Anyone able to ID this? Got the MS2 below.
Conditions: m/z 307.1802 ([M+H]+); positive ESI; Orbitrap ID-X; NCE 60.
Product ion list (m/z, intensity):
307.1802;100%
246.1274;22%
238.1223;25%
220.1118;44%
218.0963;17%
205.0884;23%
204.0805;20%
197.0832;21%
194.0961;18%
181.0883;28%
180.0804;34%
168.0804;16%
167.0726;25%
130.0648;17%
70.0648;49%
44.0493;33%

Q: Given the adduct [M+H]+, what is the neutral mass? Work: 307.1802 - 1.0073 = 306.1729 Da.
Candidates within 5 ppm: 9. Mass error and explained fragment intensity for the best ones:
C10H20F2N8O +0.4 ppm, 71%
C20H22N2O -0.9 ppm, 100%
C12H26N4O3S +1.2 ppm, 85%
C13H19FN8 +4.1 ppm, 80%
Result: C20H22N2O explains the most MS/MS signal at -0.9 ppm, RDBE 11.
Going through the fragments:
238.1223 C16H16NO+, loss of C4H7N
220.1118 C16H14N+, loss of C4H9NO
205.0884 C15H11N+, loss of C5H12NO
181.0883 C13H11N+, loss of C7H12NO
180.0804 C13H10N+, loss of C7H13NO
167.0726 C12H9N+, loss of C8H14NO
44.0493 C2H6N+, loss of C18H17NO
The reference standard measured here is Koumine, C20H22N2O, C=CC12CN(C)C3CC14C(=Nc1ccccc14)C1CC2C3CO1.
Assigned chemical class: Indoles and derivatives / Indoles
Organisms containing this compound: Gelsemium elegans
